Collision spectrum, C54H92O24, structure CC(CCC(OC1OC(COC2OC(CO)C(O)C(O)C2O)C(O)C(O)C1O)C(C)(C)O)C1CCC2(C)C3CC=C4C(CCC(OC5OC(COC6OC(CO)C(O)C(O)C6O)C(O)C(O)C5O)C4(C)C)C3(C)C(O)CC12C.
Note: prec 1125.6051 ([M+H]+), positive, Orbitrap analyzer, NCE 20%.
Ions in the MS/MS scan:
Mass	Relative intensity	Ion
85.0282	0.45	C4H5O2+
97.0284	0.14	C5H5O2+
127.0390	0.28	C6H7O3+
145.0494	1.00	C6H9O4+
163.0603	0.39	C6H11O5+
325.1134	0.32	C12H21O10+
423.3645	0.41
441.3753	0.29
